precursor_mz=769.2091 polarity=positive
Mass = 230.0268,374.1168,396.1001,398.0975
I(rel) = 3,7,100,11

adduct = [2M+Na]+
neutral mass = 373.1096
formula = C18H19N3O4S
groups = amide, benzene ring, morpholine, thiophene
smiles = CNC(=O)C1CN(C(=O)c2cccc(NC(=O)c3cccs3)c2)CCO1
instrument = Bruker timsTOF Pro 2
collision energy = stepped 20/40/60 eV
ccs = 262.4
